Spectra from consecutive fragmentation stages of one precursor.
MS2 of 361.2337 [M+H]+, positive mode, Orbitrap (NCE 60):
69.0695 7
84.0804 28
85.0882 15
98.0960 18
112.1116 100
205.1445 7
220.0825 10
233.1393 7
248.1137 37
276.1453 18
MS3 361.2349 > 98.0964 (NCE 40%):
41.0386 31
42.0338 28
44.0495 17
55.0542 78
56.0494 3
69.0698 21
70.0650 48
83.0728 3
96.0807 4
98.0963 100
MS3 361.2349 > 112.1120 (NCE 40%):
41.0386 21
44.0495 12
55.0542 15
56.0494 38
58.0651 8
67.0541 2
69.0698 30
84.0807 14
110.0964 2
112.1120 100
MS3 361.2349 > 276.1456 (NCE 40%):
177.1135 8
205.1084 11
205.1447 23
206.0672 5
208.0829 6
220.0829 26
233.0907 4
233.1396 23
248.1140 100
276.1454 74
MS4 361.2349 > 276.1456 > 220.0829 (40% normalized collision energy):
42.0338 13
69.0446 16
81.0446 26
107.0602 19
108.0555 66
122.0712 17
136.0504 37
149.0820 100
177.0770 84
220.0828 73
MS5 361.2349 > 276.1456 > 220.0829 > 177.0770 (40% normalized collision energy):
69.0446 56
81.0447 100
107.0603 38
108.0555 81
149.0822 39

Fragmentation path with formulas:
C18H29N6O2+ -(C12H17N5O2)-> C6H12N+
C18H29N6O2+ -(C11H15N5O2)-> C7H14N+
C18H29N6O2+ -(C5H11N)-> C13H18N5O2+ -(C4H8)-> C9H10N5O2+ -(CHNO)-> C8H9N4O+
Q: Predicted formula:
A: C18H28N6O2
Q: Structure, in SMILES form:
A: Cn1c(=O)[nH]c(=O)c2c1nc(N1CCCCC1)n2CCN1CCCCC1
